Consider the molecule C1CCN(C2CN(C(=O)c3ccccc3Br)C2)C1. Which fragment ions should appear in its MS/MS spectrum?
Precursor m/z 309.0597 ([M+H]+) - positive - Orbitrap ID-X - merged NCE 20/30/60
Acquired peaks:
84.080;0.20
94.040;0.06
110.096;1.00
126.115;0.12
182.943;0.55
240.002;0.06
266.018;0.12
309.060;0.46
